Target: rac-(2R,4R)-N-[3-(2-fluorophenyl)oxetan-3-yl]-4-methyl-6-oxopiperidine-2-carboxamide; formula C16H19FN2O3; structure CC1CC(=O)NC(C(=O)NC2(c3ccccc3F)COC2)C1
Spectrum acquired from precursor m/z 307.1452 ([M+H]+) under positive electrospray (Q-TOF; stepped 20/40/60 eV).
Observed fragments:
69.0340 3 C4H5O+
77.0390 14 C6H5+
101.0388 4 C8H5+
103.0546 38 C8H7+
109.0454 40 C7H6F+
112.0763 29 C6H10NO+
121.0453 6 C8H6F+
123.0609 30 C8H8F+
133.0453 16 C9H6F+
135.0482 10 C8H6FN+
135.0607 13 C9H8F+
138.0718 3 C8H9FN+
139.0870 13 C7H11N2O+
150.0717 22 C9H9FN+
151.0557 30 C9H8FO+
157.0975 13 C7H13N2O2+
168.0825 22 C9H11FNO+
178.0667 9 C10H9FNO+
196.0773 100 C10H11FNO2+
307.1458 68 C16H20FN2O3+
Collision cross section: 176.4
